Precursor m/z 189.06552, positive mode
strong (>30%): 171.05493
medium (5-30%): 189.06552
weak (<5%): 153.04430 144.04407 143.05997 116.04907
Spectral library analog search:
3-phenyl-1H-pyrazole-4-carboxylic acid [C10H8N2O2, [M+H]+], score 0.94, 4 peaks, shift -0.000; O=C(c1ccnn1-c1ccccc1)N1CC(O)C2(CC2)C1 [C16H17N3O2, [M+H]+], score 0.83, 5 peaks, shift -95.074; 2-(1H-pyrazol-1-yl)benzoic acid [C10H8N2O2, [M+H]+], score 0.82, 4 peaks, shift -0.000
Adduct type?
[M+H]+
Which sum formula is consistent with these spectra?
C10H8N2O2
Q: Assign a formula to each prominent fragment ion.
171.05493 C10H7N2O+; 153.04430 C10H5N2+; 143.05997 C9H7N2+
Library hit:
2-(1H-pyrazol-4-yl)benzoic acid
Suggested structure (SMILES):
c1(-c2ccccc2C(=O)O)cn[nH]c1
Instrument:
Orbitrap ID-X
Collision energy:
NCE 30
